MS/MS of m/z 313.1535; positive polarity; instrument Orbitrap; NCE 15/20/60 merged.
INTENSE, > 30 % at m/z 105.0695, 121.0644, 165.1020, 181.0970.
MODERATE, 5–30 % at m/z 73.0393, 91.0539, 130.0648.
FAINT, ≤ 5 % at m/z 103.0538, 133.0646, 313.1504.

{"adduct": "[M+H]+", "neutral_mass": "312.1474", "precursor_ion": "C18H21N2O3+", "fragments": "181.0970 C9H13N2O2+; 165.1020 C9H13N2O+; 121.0644 C8H9O+", "diagnostic_ions": "121.0644 = methoxybenzyl; 91.0539 = benzyl/tropylium", "formula": "C18H20N2O3", "rdbe": "10", "groups": "amide; methoxy; benzene ring", "name": "N'-[(4-methoxyphenyl)acetyl]-3-phenylpropanohydrazide", "smiles": "COc1ccc(CC(=O)NNC(=O)CCc2ccccc2)cc1"}
